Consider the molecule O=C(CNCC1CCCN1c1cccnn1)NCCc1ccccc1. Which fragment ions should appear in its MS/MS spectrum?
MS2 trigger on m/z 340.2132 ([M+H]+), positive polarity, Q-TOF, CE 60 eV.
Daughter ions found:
[79.0290,3] (C4H3N2+),[80.0496,3] (C5H6N+),[81.0449,4] (C4H5N2+),[93.0452,4] (C5H5N2+),[94.0527,2] (C5H6N2+),[96.0554,6] (C4H6N3+),[107.0603,5] (C6H7N2+),[108.0558,21] (C5H6N3+),[120.0560,61] (C6H6N3+),[132.0557,2] (C7H6N3+),[133.0662,8] (C9H9O+),[134.0718,28] (C7H8N3+),[135.0917,2] (C8H11N2+),[145.0759,3] (C9H9N2+),[148.0871,3] (C8H10N3+),[162.1032,100] (C9H12N3+)
CCS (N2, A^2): 182.2
